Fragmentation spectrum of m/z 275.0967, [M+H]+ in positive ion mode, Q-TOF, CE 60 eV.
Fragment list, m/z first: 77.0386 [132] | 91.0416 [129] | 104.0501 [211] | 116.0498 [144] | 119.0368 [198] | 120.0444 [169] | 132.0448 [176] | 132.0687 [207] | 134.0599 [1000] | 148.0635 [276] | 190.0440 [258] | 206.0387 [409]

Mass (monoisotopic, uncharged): 274.0888. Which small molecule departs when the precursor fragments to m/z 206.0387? C4H7N. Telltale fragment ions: 77.0386 = phenyl. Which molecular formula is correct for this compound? C13H14N4OS. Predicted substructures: methoxy, nitrile, thioether, benzene ring. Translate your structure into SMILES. COc1ccccc1-c1nnc(SCCC#N)n1C.
